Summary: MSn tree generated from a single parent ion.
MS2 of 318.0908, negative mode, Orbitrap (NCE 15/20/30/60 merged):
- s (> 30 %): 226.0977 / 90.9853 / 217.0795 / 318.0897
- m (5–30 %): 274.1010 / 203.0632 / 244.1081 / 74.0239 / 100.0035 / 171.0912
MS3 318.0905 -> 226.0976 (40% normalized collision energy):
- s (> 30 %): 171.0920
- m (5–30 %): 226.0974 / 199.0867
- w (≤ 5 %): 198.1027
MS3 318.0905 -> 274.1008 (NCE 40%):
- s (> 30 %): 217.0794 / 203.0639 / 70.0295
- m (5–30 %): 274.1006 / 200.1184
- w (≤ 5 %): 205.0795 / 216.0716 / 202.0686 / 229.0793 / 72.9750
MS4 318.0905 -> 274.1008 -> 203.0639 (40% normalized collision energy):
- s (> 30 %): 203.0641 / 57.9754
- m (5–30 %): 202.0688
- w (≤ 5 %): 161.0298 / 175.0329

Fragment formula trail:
C15H16N3O3S- -(CO2)-> C14H16N3OS- -(C3H5NO)-> C11H11N2S-
{"adduct": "[M-H]-", "formula": "C15H17N3O3S", "smiles": "n1c2c(cc(C#N)c1SCC(=O)NCC(=O)O)CCCCC2"}
